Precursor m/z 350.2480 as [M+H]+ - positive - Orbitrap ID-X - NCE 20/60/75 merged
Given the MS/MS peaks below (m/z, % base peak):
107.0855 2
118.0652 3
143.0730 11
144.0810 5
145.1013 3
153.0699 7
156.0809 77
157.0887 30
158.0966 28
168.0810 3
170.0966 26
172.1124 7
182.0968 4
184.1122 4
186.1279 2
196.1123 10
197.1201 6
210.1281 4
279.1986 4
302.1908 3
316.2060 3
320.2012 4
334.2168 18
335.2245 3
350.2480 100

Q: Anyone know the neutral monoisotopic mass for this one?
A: 349.2406
Q: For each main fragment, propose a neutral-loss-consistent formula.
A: 334.2168 C23H28NO+, 196.1123 C14H14N+, 170.0966 C12H12N+, 158.0966 C11H12N+, 157.0887 C11H11N+, 156.0809 C11H10N+, 153.0699 C12H9+, 143.0730 C10H9N+
Q: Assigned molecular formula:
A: C24H31NO
Q: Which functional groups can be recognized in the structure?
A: alcohol; pyridine; steroid-type tetracycle
Q: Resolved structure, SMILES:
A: CC12CCC(O)CC1=CCC1C2CCC2(C)C(c3cccnc3)=CCC12
Q: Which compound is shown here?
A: Abiraterone
